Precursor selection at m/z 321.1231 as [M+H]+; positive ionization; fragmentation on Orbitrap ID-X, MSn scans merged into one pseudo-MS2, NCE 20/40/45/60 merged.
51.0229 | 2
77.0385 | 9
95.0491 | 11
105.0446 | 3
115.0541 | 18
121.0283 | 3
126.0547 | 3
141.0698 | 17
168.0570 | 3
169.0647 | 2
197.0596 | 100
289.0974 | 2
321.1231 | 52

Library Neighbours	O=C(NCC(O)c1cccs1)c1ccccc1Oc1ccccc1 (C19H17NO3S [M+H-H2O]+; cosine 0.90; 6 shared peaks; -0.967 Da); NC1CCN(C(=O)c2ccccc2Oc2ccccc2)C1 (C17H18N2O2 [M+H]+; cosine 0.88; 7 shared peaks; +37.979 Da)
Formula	C19H16N2O3
Precursor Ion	C19H17N2O3+
Groups	amide, methoxy, benzene ring, pyridine
Smiles	N(C(=O)c1ccccc1Oc1ccccc1)c1ccc(OC)nc1
